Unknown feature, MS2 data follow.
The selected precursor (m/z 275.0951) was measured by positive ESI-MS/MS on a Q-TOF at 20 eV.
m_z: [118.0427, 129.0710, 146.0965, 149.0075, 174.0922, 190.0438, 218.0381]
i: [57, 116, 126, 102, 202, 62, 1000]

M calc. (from [M+H]+): 275.0951 - 1.0073 = 274.0878 Da
Candidates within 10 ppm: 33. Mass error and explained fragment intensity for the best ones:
C10H12F2N4O3 +0.3 ppm, 94%
C8H14F4N4S +1.1 ppm, 94%
C15H15ClN2O +1.9 ppm, 94%
C13H14N4OS -3.7 ppm, 100%
C13H11FN4O2 +4.5 ppm, 100%
Tied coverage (C13H14N4OS / C13H11FN4O2). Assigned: C13H14N4OS | -3.7 ppm | RDBE 9
Proposed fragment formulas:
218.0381 C10H8N3OS+, loss of C3H7N
190.0438 C9H8N3S+, loss of C4H7NO
174.0922 C11H12NO+, loss of C2H3N3S
149.0075 C8H5OS+, loss of C5H10N4
146.0965 C10H12N+, loss of C3H3N3OS
Fragment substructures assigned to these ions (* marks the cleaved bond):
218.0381 *C(=O)c1ccc(CSc2nnc[nH]2)cc1
190.0438 *c1ccc(CSc2nnc[nH]2)cc1
174.0922 *Cc1ccc(C(=O)NC2CC2)cc1
149.0075 *SCc1ccc(C(*)=O)cc1
So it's C(=O)(NC1CC1)c1ccc(CSc2nnc[nH]2)cc1, which fits C13H14N4OS.
